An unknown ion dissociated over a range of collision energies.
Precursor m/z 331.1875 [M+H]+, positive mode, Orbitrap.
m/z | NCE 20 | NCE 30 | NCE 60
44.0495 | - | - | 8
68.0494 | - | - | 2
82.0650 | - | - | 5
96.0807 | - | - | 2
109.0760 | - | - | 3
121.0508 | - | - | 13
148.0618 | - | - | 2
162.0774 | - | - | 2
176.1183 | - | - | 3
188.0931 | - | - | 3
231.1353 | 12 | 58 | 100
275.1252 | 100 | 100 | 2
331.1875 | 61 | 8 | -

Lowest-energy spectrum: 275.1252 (C12H15N6O2+) on top. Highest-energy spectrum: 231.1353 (C11H15N6+) on top.
1. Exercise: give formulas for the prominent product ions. 275.1252 C12H15N6O2+; 231.1353 C11H15N6+; 121.0508 C5H5N4+
2. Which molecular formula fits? C16H22N6O2
3. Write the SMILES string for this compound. CC(C)(C)OC(=O)N1CC2CN(c3ccc4nncn4n3)CC2C1
